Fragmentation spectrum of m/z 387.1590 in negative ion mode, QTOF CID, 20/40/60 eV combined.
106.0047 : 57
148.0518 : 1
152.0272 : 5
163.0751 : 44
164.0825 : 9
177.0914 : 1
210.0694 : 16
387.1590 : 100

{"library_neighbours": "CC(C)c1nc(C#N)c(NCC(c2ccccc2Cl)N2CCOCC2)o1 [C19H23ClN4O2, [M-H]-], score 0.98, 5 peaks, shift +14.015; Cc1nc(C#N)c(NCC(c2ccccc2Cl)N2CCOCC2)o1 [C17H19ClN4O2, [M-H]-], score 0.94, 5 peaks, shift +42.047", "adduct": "[M-H]-", "formula": "C20H25ClN4O2", "fragments": "210.0694 C11H13ClNO-, 164.0825 C8H10N3O-, 152.0272 C8H7ClN-, 106.0047 C4N3O-", "smiles": "CC(C)(C)c1nc(C#N)c(NCC(c2ccccc2Cl)N2CCOCC2)o1"}
